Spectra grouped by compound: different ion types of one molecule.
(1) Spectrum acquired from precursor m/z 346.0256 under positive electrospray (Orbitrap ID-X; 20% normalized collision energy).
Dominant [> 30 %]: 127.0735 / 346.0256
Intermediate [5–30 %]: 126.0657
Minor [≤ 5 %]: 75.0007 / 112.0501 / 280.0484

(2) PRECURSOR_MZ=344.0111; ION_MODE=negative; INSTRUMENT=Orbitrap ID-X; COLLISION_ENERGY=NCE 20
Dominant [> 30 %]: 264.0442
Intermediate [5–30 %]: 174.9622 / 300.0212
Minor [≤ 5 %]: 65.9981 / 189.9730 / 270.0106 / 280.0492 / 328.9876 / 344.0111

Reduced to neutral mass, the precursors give 345.0183 from 346.0256 as [M+H]+; 345.0184 from 344.0111 as [M-H]-.
Formula: C12H12ClN3O5S
Fragments: from the [M+H]+ precursor, 127.0735 C5H9N3O+; 126.0657 C5H8N3O+
Smiles: COc1cc(NS(=O)(=O)c2ccc(C(=O)O)c(Cl)c2)nn1C
